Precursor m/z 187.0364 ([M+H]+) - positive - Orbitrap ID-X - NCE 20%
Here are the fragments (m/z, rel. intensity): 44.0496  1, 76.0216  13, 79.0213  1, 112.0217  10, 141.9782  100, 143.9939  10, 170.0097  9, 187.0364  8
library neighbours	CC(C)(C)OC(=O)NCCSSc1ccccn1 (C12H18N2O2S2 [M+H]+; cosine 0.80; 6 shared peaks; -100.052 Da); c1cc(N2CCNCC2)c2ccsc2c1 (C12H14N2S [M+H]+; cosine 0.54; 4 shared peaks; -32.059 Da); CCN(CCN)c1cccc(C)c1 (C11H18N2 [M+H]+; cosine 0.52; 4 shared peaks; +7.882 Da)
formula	C7H10N2S2
fragments	143.9939 C5H6NS2+, 141.9782 C5H4NS2+, 76.0216 C2H6NS+
smiles	NCCSSc1ccccn1
